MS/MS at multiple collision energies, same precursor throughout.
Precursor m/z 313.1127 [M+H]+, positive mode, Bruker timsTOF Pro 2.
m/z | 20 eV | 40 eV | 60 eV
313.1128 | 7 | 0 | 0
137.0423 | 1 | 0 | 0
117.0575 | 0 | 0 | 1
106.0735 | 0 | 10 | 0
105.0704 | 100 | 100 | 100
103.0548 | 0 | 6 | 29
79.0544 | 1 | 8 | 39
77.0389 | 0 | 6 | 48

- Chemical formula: C16H16N4OS
- What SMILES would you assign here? Cc1cccc(CS(=O)Cc2nnnn2-c2ccccc2)c1
- What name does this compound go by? 5-{[(3-methylphenyl)methanesulfinyl]methyl}-1-phenyl-1H-1,2,3,4-tetrazole
